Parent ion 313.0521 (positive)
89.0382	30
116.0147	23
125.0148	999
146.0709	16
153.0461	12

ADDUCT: [M+H]+
FORMULA: C12H13ClN4O2S
FRAGMENTS: 125.0148 C7H6Cl+, 89.0382 C7H5+
DIAGNOSTIC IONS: 125.0148 = chlorobenzyl
NAME: ethyl 5-[(4-chlorobenzyl)sulfanyl]-4H-1,2,4-triazol-3-ylcarbamate
SMILES: CCOC(=O)Nc1nc(SCc2ccc(Cl)cc2)n[nH]1
INSTRUMENT: Orbitrap ID-X
COLLISION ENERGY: NCE 60
